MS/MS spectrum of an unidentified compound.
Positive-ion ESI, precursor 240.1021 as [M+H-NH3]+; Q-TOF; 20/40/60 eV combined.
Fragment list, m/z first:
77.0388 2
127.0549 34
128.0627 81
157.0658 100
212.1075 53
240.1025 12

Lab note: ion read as [M+H-NH3]+, so M = 240.1021 + 16.0193 = 256.1214 Da.
My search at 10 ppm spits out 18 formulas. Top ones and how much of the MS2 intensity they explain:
C6H18FN6O2P +0.3 ppm, 99%
C7H18ClFN6O -0.4 ppm, 57%
C15H16N2O2 +0.8 ppm, 100%
C10H17ClN6 +4.1 ppm, 68%
C8H13FN8O +6.8 ppm, 80%
Coverage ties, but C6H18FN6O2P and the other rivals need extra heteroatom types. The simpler C15H16N2O2 is right (+0.8 ppm; RDBE 9).
Top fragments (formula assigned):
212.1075 C14H14NO+, loss of carbon monoxide (CO)
157.0658 C11H9O+, loss of C4H5NO
128.0627 C10H8+, loss of C5H6NO2
127.0549 C10H7+, loss of C5H7NO2
The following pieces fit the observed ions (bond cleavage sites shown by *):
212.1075 *C1(NC(=O)c2ccc3c(c2)CCC=C3)CC1
157.0658 *C(=O)c1ccc2c(c1)CCC=C2
128.0627 *c1ccc2c(c1)CCC=C2
127.0549 *c1ccc2c(c1)CCC=C2
The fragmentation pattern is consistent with NC(=O)C1(NC(=O)c2ccc3c(c2)CCC=C3)CC1, formula C15H16N2O2.
